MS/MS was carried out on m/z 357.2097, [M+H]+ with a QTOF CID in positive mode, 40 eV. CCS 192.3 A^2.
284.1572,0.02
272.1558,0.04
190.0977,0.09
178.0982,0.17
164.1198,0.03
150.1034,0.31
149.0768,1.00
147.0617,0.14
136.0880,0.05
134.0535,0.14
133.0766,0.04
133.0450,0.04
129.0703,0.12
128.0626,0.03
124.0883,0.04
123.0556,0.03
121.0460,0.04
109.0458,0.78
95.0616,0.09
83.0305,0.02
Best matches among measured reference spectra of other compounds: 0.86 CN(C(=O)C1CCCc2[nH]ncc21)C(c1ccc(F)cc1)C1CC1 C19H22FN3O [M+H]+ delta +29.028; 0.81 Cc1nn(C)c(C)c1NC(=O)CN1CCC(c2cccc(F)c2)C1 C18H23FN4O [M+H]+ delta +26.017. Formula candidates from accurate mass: C12H24N10O3 (-2.4 ppm), C14H27F3N4O3 (-3.1 ppm), C20H25FN4O (+3.3 ppm), C15H34ClN2O3P (+8.0 ppm), C13H30FN4O4P (+10.0 ppm); 43 CHNOPSFCl formulas within 10 ppm. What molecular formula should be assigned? C20H25FN4O. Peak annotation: 272.1558 C16H19FN3+, 190.0977 C10H12N3O+, 178.0982 C9H12N3O+, 149.0768 C10H10F+, 147.0617 C10H8F+, 134.0535 C9H7F+, 129.0703 C10H9+, 109.0458 C7H6F+. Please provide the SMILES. CN1C(=O)CCC(NC2CC(c3cccc(F)c3)C2)C1c1ccnn1C.
